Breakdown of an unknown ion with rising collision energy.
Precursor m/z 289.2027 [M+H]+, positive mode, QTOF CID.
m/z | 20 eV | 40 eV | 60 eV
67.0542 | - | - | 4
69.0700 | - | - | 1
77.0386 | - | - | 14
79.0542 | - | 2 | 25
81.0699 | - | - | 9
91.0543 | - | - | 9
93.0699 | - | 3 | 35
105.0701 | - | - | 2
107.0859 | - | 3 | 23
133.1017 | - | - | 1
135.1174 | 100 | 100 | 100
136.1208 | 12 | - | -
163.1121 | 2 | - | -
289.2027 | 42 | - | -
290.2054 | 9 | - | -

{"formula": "C16H24N4O", "smiles": "C12CC3CC(C1)CC(C(=O)N(C)Cc1ncnn1C)(C3)C2"}
